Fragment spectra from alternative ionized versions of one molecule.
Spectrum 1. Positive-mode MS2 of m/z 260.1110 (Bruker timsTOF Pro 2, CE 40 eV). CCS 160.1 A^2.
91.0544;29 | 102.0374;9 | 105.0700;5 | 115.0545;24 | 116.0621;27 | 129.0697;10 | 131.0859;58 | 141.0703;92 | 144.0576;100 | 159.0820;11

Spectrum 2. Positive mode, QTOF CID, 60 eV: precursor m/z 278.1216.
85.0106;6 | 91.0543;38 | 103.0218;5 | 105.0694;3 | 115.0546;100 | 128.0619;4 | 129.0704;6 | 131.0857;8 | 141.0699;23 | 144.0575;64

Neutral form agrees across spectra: 277.1143 from 260.1110 as [M+H-H2O]+; 277.1143 from 278.1216 as [M+H]+.
Q: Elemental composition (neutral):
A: C15H19NO2S
Q: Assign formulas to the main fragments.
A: from the [M+H-H2O]+ precursor, 144.0576 C10H8O+; 141.0703 C11H9+; 131.0859 C10H11+; 116.0621 C9H8+; 91.0544 C7H7+
Q: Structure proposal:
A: Cc1ccccc1C1CC1C(=O)NC1CCS(=O)C1
Q: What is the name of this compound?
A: 2-(2-methylphenyl)-N-(1-oxo-1lambda4-thiolan-3-yl)cyclopropane-1-carboxamide
